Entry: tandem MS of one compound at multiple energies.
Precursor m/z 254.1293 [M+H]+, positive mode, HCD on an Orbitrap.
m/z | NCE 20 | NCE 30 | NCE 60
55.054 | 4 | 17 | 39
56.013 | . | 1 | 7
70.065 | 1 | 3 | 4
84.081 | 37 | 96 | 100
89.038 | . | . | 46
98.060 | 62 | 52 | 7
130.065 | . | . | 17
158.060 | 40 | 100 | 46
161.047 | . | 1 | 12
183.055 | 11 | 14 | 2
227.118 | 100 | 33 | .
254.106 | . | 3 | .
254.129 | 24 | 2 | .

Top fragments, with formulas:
227.118 C14H15N2O+, 183.055 C11H7N2O+, 158.060 C10H8NO+, 130.065 C9H8N+, 98.060 C5H8NO+, 55.054 C4H7+
Which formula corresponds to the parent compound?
C15H15N3O
Canonical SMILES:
N#CCn1c(C(=O)N2CCCC2)cc2ccccc21
